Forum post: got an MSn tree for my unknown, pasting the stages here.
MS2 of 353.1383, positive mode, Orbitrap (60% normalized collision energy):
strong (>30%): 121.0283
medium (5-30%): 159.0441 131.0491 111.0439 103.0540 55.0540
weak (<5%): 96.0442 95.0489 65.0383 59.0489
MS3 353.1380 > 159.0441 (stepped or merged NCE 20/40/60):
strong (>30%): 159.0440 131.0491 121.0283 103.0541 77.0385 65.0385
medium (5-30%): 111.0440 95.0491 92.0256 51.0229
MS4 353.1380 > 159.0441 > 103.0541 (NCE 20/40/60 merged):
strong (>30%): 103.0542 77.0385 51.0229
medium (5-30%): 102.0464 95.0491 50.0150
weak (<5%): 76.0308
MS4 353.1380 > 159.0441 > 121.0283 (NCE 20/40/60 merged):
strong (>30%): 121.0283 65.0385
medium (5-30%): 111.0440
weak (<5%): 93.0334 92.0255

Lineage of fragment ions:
C21H21O5+ -(C11H14O3)-> C10H7O2+ -(C2O2)-> C8H7+
C21H21O5+ -(C11H14O3)-> C10H7O2+ -(C3H2)-> C7H5O2+
Ion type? [M+H]+
Neutral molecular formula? C21H20O5
Elucidated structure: C#CCOc1ccc(C(=O)c2ccc(OCCCCC(=O)O)cc2)cc1
